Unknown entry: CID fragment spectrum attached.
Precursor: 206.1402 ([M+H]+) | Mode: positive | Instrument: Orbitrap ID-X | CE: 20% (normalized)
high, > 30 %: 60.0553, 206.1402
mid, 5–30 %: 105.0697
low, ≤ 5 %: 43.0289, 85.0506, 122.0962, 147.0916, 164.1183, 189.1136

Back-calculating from [M+H]+, 206.1402 - 1.0073 yields a neutral mass of 205.1329 Da.
Accurate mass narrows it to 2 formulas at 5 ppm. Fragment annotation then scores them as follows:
C10H15N5 +0.9 ppm, 100%
C7H16FN5O -4.7 ppm, 94%
Formula C10H15N5 matches the most product ion signal (+0.9 ppm, 6 rings plus double bonds).
What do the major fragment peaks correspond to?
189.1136 C10H13N4+, loss of ammonia (H3N)
105.0697 C8H9+, loss of C2H7N5
60.0553 CH6N3+, loss of C9H10N2
Fragment-to-structure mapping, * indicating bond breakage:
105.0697 *CCc1ccccc1
60.0553 *N=C(N)N
Structure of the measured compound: Phenformin, C10H15N5, C(N)(N)=NC(N)=NCCc1ccccc1.
How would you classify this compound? Organic nitrogen compounds > Organonitrogen compounds > Guanidines
